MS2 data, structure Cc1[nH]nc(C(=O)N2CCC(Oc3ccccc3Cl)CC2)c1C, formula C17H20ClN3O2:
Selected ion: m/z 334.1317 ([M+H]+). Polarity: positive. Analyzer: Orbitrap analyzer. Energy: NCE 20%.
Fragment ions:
141.0658 100
334.1317 82 C17H21ClN3O2+
206.1289 78 C11H16N3O+
152.0818 57 C7H10N3O+
123.0554 43 C6H7N2O+
212.0839 40 C11H15ClNO+
84.0807 32 C5H10N+
148.0754 20 C9H10NO+
